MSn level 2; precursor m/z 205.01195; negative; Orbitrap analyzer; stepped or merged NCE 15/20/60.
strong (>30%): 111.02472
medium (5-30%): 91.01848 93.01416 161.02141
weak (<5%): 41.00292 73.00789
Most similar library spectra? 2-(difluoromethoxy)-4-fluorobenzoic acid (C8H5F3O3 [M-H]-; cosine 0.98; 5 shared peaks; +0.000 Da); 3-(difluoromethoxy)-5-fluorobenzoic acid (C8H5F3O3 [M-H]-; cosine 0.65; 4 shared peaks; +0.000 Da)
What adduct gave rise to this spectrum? [M-H]-
What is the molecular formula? C8H5F3O3
What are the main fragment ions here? 161.02141 C7H4F3O-, 111.02472 C6H4FO-, 91.01848 C6H3O-
Which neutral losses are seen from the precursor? CO2 (carbon dioxide) to 161.02141
Which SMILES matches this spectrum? O=C(O)c1c(F)cccc1OC(F)F
Give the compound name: 2-(difluoromethoxy)-6-fluorobenzoic acid
